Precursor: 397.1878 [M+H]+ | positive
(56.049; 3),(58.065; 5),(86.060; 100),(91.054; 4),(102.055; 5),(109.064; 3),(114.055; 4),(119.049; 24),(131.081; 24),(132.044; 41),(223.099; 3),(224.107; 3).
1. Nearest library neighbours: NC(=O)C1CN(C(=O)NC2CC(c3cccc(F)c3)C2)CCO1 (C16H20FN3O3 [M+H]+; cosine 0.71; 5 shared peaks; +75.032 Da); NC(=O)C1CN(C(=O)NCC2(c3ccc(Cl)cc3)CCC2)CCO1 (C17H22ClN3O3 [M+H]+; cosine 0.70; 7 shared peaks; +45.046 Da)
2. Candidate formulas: C18H25FN4O5 (-0.9 ppm), C21H24N4O4 (+1.9 ppm), C13H28N6O6S (+3.6 ppm); 47 CHNOPSFCl formulas within 5 ppm
3. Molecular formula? C21H24N4O4
4. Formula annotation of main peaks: 132.044 C8H6NO+; 131.081 C5H11N2O2+; 86.060 C4H8NO+
5. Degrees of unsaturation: 12
6. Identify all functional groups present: amide, urea, benzene ring, morpholine
7. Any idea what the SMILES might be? Cc1ccc(C(=O)Nc2cccc(CNC(=O)N3CCOC(C(N)=O)C3)c2)cc1
8. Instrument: Orbitrap ID-X
9. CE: 60% (normalized)
